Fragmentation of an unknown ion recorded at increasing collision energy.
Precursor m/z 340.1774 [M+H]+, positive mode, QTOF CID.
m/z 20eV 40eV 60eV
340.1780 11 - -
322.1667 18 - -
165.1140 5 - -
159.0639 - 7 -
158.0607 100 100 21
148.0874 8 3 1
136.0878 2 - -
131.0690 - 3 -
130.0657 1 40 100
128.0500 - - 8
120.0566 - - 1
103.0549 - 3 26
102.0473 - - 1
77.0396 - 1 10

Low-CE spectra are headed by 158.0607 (C10H8NO+); high-CE spectra are headed by 130.0657 (C9H8N+).
{"fragments": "322.1667 C18H20N5O+; 158.0607 C10H8NO+; 130.0657 C9H8N+", "formula": "C18H21N5O2", "smiles": "Cn1ccc2c(C(=O)NCC3CC(c4nnc[nH]4)CC3O)cccc21", "name": "N-{[(1S,2S,4R)-2-hydroxy-4-(4H-1,2,4-triazol-3-yl)cyclopentyl]methyl}-1-methyl-1H-indole-4-carboxamide"}
